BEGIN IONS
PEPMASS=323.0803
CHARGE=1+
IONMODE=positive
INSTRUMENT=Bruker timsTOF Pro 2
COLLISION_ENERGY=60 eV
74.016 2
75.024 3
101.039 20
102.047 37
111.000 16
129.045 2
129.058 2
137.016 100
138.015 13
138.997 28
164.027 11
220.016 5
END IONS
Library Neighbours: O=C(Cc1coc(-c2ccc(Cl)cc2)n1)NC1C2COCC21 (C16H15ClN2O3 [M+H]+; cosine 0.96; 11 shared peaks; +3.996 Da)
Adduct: [M+H]+
Formula: C15H15ClN2O4
Smiles: CC(CNC(=O)Cc1coc(-c2ccc(Cl)cc2)n1)C(=O)O
